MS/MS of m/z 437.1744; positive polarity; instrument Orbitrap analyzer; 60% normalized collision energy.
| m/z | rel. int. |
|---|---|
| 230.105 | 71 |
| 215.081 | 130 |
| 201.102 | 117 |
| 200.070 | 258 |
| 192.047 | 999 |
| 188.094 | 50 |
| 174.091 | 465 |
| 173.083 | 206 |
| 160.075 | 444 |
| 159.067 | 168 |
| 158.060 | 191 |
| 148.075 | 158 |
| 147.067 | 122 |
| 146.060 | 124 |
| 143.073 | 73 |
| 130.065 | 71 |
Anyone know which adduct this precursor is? [M+H]+
What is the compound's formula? C22H24N6O2S
Identify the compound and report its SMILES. CCc1ccccc1-n1nnnc1SCC(=O)NCCc1c[nH]c2cc(OC)ccc12
